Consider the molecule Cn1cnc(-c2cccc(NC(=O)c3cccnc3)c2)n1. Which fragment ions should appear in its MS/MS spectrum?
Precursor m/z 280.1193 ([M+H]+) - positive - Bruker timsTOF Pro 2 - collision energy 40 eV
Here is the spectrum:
78.035 791
80.050 95
106.030 999
158.072 184
197.072 54
201.078 268
262.110 94
280.120 165
CCS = 173.0
